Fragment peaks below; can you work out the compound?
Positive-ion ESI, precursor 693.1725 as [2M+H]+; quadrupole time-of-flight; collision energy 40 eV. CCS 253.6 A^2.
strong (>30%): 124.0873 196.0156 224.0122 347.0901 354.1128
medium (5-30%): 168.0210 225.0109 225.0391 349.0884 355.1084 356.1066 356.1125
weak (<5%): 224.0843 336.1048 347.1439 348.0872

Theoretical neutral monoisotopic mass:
346.0833
Q: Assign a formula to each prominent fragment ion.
347.0901 C16H16ClN4O3+; 224.0122 C10H7ClNO3+; 196.0156 C9H7ClNO2+; 168.0210 C8H7ClNO+; 124.0873 C6H10N3+
Which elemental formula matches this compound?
C16H15ClN4O3
Substructures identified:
amide, lactam, benzene ring, pyrazole, aryl chloride
Tentative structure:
O=C(CN1C(=O)COc2ccc(Cl)cc21)N1CCc2cn[nH]c2C1
Name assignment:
6-chloro-4-(2-oxo-2-{1H,4H,5H,6H,7H-pyrazolo[3,4-c]pyridin-6-yl}ethyl)-3,4-dihydro-2H-1,4-benzoxazin-3-one
